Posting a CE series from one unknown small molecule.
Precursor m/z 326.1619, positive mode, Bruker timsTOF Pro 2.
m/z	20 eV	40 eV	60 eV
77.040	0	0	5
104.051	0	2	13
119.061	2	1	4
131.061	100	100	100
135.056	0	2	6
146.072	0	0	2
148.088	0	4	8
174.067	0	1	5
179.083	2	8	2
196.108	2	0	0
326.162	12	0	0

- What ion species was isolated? [M+H]+
- Composition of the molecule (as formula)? C17H19N5O2
- Identify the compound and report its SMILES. CC1Cc2c(C(=O)NCc3ccc4[nH]cnc4c3)n[nH]c2C(C)O1
- Can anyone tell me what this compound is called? rac-(5R,7S)-N-[(1H-1,3-benzodiazol-5-yl)methyl]-5,7-dimethyl-1H,4H,5H,7H-pyrano[3,4-c]pyrazole-3-carboxamide
